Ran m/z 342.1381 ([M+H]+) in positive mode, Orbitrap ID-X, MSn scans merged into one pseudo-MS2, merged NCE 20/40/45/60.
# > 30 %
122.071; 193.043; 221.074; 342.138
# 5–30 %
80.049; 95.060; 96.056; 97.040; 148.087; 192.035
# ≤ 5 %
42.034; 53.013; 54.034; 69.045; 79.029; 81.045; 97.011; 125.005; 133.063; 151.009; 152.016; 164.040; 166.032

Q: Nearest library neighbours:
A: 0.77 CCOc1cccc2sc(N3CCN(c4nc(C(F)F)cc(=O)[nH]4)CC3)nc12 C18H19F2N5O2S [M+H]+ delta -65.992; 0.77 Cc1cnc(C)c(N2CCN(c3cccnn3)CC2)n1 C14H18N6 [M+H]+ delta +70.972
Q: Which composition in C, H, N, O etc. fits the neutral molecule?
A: C17H19N5OS
Q: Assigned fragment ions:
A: 221.074 C11H13N2OS+, 193.043 C9H9N2OS+, 122.071 C6H8N3+
Q: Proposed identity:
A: 6-ethoxy-2-[4-(pyrimidin-2-yl)piperazin-1-yl]-1,3-benzothiazole
Q: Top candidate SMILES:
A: CCOc1ccc2nc(N3CCN(c4ncccn4)CC3)sc2c1
